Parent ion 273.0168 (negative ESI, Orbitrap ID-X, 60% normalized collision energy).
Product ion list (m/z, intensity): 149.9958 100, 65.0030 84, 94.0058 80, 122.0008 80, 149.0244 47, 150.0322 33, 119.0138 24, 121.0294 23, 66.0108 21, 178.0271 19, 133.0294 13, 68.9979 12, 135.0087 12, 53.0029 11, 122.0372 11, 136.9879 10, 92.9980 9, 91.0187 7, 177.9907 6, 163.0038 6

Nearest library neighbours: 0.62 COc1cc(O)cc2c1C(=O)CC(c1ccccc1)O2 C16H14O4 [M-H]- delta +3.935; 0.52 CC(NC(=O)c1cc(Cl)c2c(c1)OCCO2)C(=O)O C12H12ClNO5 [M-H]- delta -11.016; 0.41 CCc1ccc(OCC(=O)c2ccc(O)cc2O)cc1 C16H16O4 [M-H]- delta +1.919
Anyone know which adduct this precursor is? [M-H]-
Which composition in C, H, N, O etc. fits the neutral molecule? C11H11ClO6
Precursor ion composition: C11H10ClO6-
What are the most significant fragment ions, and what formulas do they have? 149.9958 C7H2O4-; 122.0008 C6H2O3-; 65.0030 C4HO-
Which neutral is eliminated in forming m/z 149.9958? C4H8ClO2
Class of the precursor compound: Benzoic acids and derivatives
What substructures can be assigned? lactone, phenol, alcohol, methoxy, benzene ring, aryl chloride
Annotated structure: Oc1c(OC)c(O)c(Cl)c2c1C(=O)OC(C)C2O
Which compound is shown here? 5-chloro-4,6,8-trihydroxy-7-methoxy-3-methyl-3,4-dihydroisochromen-1-one
